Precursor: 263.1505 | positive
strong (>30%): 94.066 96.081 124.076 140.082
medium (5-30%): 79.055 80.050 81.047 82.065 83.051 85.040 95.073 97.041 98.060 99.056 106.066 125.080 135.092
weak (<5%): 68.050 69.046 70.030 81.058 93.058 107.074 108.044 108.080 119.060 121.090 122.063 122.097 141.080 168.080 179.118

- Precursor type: [M+H]+
- Monoisotopic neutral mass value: 262.1430
- Elemental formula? C13H18N4O2
- Fragment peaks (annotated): 140.082 C6H10N3O+, 124.076 C7H10NO+, 106.066 C7H8N+, 96.081 C6H10N+, 94.066 C6H8N+, 85.040 C3H5N2O+, 82.065 C5H8N+, 80.050 C5H6N+
- DBE: 7
- Translate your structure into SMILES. Cc1nnc(CN2CCOCC2c2cccn2C)o1
- MS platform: Bruker timsTOF Pro 2
- Collision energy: 40 eV
- Collision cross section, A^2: 155.5
